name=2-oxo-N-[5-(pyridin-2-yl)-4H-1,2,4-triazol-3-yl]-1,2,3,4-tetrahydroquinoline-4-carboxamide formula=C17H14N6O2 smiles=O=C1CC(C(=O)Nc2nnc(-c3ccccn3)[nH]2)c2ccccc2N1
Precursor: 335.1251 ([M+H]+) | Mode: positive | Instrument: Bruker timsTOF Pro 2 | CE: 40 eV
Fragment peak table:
m/z	relative abundance	label
162.0778	100	C7H8N5+
146.0606	98	C9H8NO+
128.0502	48	C9H6N+
289.1203	20	C16H13N6+
107.0610	12
105.0453	7
118.0654	4	C8H8N+
132.0448	3	C8H6NO+
